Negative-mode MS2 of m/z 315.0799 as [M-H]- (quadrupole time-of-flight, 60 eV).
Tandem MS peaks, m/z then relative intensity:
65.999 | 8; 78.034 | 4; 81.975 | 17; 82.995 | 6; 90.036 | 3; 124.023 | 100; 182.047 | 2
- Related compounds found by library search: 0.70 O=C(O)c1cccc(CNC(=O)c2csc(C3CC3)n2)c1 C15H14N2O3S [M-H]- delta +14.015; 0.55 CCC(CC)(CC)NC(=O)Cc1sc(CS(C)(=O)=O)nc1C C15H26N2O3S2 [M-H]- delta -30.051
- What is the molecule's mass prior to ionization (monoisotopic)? 316.0882
- Formula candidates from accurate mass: C9H10F6N6 (+0.2 ppm), C16H16N2O3S (-3.1 ppm), C8H18ClFN6O2S (-4.0 ppm); 67 CHNOPSFCl formulas within 10 ppm
- What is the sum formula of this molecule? C16H16N2O3S
- SMILES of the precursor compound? CN(Cc1ccc(C(=O)O)cc1)C(=O)c1csc(C2CC2)n1
